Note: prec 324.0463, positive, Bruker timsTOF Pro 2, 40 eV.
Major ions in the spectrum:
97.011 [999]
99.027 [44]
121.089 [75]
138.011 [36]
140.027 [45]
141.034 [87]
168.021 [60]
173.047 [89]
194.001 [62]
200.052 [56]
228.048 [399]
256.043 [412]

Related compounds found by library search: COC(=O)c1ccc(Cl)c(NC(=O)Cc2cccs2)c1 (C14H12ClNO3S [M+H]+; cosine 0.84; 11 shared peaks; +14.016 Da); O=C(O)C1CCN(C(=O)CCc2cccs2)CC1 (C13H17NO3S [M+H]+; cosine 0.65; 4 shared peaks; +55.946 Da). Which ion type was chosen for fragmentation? [M+H]+. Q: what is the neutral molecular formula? C15H14ClNO3S. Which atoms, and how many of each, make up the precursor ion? C15H15ClNO3S+. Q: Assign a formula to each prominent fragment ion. 256.043 C14H10NO2S+; 228.048 C13H10NOS+; 200.052 C12H10NS+; 194.001 C9H5ClNO2+; 173.047 C10H7NO2+; 168.021 C8H7ClNO+; 121.089 C8H11N+; 97.011 C5H5S+. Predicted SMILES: COC(=O)c1ccc(Cl)c(NC(=O)Cc2ccsc2)c1C.
